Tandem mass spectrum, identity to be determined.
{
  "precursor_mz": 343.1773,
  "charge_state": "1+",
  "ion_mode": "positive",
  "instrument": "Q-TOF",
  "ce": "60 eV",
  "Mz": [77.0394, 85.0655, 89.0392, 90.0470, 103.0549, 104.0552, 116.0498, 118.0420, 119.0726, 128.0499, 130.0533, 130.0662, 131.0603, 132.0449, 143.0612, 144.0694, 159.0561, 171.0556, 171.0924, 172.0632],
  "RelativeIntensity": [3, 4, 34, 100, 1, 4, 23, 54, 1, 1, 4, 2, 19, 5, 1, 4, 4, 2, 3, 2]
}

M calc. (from [M+H]+): 343.1773 - 1.0073 = 342.1700 Da
Mass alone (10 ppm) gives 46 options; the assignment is C18H22N4O3, error +2.4 ppm, RDBE 10.
Fragment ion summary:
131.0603 C8H7N2+, loss of C10H16N2O3
130.0533 C8H6N2+, loss of C10H17N2O3
116.0498 C8H6N+, loss of C10H17N3O3
90.0470 C7H6+, loss of C11H17N4O3
89.0392 C7H5+, loss of C11H18N4O3
Output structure COC1(c2noc(-c3ccc(CN4CCNC(=O)C4)cc3)n2)CCC1, formula C18H22N4O3.
Positional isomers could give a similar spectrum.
